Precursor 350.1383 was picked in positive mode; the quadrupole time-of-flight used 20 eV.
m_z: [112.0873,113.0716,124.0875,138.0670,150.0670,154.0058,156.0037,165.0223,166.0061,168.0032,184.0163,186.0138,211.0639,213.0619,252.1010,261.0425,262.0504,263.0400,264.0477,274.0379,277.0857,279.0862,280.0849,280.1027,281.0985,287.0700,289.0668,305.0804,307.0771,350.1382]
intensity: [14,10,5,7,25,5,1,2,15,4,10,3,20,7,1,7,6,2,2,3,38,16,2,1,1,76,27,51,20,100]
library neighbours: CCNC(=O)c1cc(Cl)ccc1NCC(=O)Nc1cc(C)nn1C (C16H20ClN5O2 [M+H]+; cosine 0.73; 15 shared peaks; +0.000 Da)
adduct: [M+H]+
neutral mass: 349.1306
formula: C16H20ClN5O2
smiles: CCNC(=O)c1ccc(Cl)cc1NCC(=O)Nc1cc(C)nn1C
name: 4-chloro-2-({[(1,3-dimethyl-1H-pyrazol-5-yl)carbamoyl]methyl}amino)-N-ethylbenzamide
